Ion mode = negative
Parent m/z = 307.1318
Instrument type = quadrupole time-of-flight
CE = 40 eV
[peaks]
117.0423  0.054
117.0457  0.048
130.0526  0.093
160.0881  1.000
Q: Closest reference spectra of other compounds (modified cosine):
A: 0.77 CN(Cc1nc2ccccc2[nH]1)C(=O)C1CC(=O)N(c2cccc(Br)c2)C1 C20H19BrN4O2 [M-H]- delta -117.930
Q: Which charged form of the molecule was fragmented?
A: [M+Cl]-
Q: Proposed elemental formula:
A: C15H20N4O
Q: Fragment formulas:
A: 160.0881 C9H10N3-, 130.0526 C8H6N2-, 117.0457 C7H5N2-
Q: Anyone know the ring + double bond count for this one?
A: 8
Q: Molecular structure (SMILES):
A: CN(Cc1nc2ccccc2[nH]1)C(=O)NC1CCCC1
